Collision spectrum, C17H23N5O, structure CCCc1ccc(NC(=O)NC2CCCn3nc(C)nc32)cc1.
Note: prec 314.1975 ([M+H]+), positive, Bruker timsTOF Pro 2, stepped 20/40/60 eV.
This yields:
136.088:999 153.114:539 314.198:172 179.093:60 68.050:35
